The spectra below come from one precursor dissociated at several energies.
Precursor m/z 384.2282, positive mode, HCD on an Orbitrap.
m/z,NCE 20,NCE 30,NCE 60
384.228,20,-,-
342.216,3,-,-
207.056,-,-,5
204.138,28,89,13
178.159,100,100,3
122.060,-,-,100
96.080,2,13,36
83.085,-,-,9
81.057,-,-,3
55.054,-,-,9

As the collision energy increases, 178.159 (C12H20N+) gives way to 122.060 (C7H8NO+) as the dominant ion.
1. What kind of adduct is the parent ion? [M+H]+
2. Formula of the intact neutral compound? C22H29N3O3
3. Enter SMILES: COc1cc(NC(=O)c2cc(C)n(C3CCCCC3)c2C)ccc1NC(C)=O
